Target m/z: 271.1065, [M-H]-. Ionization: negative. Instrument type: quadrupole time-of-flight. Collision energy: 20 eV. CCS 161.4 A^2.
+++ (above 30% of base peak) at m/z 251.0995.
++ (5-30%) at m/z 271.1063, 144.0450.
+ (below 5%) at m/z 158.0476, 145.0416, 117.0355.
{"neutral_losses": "FH (hydrogen fluoride) to 251.0995", "formula": "C13H15F3N2O", "smiles": "O=C(NC(c1ccccc1)C(F)F)N1CC(CF)C1", "name": "N-(2,2-difluoro-1-phenylethyl)-3-(fluoromethyl)azetidine-1-carboxamide"}
